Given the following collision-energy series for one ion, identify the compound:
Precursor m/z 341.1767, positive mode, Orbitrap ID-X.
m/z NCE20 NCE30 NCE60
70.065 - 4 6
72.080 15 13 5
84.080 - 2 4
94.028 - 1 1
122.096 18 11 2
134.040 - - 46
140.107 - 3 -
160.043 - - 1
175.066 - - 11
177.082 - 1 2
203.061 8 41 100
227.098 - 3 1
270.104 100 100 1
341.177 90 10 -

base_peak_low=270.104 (C15H13FN3O+); base_peak_high=203.061 (C11H8FN2O+)
Question: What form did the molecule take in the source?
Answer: [M+H]+
Question: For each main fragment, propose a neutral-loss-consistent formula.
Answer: 270.104 C15H13FN3O+, 203.061 C11H8FN2O+, 175.066 C10H8FN2+, 122.096 C8H12N+, 72.080 C4H10N+
Question: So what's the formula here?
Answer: C19H21FN4O
Question: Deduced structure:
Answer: Cn1nc(-c2ccc(F)cc2)cc1C(=O)NCC#CCN1CCCC1
